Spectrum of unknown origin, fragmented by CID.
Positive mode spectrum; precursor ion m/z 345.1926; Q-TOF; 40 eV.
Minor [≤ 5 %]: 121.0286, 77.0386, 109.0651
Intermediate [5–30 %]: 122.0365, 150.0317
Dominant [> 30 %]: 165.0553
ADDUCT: [M+H]+
FORMULA: C18H24N4O3
SMILES: CCn1cnnc1C1CCN(C(=O)c2cccc(OC)c2OC)CC1
